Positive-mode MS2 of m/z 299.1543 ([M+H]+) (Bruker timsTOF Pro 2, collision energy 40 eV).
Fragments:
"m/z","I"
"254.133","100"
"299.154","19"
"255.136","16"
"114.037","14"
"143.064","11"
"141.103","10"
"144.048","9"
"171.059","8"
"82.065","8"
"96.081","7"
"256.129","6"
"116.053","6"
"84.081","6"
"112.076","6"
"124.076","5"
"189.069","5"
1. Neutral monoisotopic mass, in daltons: 298.1463
2. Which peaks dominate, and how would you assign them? 254.133 C12H20N3OS+, 143.064 C6H11N2S+, 141.103 C7H13N2O+
3. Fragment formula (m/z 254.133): C12H20N3OS+
4. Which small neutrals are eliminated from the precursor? CH3NO (formamide (or NH3 + CO)) to 254.133
5. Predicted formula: C13H22N4O2S
6. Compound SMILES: CC(C)(C)c1nsc(N2CCC(C(O)C(N)=O)CC2)n1
